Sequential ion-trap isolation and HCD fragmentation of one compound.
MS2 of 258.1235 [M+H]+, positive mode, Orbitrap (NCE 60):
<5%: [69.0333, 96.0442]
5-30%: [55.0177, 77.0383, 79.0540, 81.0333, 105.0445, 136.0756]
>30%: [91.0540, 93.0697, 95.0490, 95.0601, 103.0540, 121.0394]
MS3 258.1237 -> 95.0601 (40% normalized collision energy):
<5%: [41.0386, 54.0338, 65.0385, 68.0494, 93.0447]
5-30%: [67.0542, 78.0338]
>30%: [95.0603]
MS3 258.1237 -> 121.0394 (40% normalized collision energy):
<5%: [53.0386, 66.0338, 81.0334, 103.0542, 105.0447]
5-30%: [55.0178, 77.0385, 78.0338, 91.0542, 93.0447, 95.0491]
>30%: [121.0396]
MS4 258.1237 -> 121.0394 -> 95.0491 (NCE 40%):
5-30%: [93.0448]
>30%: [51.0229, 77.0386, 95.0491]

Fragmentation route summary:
C14H16N3O2+ -(C9H9NO2)-> C5H7N2+
C14H16N3O2+ -(C8H11NO)-> C6H5N2O+
Chemical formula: C14H15N3O2
Enter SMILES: O=C(Nc1ccncc1)N1CCCC1c1ccco1
